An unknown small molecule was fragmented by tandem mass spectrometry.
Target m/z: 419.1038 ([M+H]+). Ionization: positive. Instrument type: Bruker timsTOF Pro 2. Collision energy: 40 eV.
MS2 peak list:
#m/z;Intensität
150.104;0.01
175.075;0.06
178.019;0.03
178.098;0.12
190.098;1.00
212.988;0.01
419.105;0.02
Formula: C20H20Cl2N4O2
Smiles: Cc1nc2c(c(C)c1CNC(=O)C1CC1c1ccc(Cl)c(Cl)c1)c(=O)[nH]n2C
